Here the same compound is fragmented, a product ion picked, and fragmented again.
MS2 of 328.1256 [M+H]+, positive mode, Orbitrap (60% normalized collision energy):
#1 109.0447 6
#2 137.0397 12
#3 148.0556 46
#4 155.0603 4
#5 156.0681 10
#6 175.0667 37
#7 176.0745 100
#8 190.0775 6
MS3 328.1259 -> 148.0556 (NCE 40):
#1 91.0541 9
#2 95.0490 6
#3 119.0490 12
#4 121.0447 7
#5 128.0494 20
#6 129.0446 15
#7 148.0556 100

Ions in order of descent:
C18H16F2N3O+ -(C9H9FN2O)-> C9H7FN+
1. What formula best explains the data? C18H15F2N3O
2. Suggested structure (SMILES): Cc1ccc(F)cc1C(=O)NCc1ccc(-n2ccnc2)c(F)c1
